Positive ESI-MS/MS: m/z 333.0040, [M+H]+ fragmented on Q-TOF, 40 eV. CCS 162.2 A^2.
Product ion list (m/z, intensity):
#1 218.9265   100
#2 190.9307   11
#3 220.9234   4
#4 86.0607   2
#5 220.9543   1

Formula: C12H11BrF2N2O2
Groups: amide; benzene ring; aryl fluoride; aryl bromide
Smiles: CC1(C(N)=O)CN(C(=O)c2cc(F)cc(Br)c2F)C1
Name: 1-(3-bromo-2,5-difluorobenzoyl)-3-methylazetidine-3-carboxamide
